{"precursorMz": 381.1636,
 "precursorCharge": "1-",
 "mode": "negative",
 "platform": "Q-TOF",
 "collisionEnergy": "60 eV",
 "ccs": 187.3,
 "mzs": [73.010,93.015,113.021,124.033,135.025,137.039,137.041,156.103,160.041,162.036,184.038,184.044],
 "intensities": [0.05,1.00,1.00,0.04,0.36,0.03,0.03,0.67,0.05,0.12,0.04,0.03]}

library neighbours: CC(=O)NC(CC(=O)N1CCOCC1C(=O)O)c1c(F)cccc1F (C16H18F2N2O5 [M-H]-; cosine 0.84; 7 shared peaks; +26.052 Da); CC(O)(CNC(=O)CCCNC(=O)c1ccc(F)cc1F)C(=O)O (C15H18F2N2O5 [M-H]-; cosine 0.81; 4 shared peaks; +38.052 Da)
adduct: [M-H]-
formula: C19H24F2N2O4
fragments: 162.036 C9H5FNO-, 156.103 C8H14NO2-, 113.021 C6H3F2-, 93.015 C6H2F-
smiles: CC(=O)NC(CC(=O)N1CCCC(CCC(=O)O)C1)c1c(F)cccc1F
